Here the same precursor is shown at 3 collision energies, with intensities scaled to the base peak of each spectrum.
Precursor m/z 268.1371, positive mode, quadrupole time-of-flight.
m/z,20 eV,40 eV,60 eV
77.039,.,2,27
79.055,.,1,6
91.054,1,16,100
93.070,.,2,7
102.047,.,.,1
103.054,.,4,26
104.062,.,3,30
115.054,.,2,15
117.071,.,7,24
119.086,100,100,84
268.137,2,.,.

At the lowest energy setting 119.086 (C9H11+) is the base peak; at the highest, 91.054 (C7H7+) is.
Adduct	[M+H]+
Fragments	119.086 C9H11+, 117.071 C9H9+, 115.054 C9H7+, 104.062 C8H8+, 103.054 C8H7+, 91.054 C7H7+, 77.039 C6H5+
Formula	C14H21NO2S
Smiles	c1c(C)ccc(C)c1CN(C)C1CCS(=O)(=O)C1
Name	3-{[(2,5-dimethylphenyl)methyl](methyl)amino}-1lambda6-thiolane-1,1-dione
